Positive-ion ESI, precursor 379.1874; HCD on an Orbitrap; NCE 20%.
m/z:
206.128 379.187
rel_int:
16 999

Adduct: [M+H]+
Formula: C20H22N6O2
Smiles: n1cc(C(=O)NCC2CC(OC)CN2c2cc(C)ncn2)cc2ccncc12
Name: N-{[(2S,4S)-4-methoxy-1-(6-methylpyrimidin-4-yl)pyrrolidin-2-yl]methyl}-1,7-naphthyridine-3-carboxamide
